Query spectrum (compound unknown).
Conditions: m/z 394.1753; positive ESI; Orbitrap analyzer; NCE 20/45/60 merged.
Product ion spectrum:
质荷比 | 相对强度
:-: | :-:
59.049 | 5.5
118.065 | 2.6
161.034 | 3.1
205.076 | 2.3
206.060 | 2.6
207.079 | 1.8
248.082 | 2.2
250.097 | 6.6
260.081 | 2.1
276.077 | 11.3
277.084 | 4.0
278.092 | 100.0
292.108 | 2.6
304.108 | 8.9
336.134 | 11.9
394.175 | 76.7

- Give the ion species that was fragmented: [M+H]+
- Anyone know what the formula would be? C22H23N3O4
- Give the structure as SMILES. C#Cc1cccc(Nc2ncnc3cc(OCCOC)c(OCCOC)cc23)c1
- Proper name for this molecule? Erlotinib
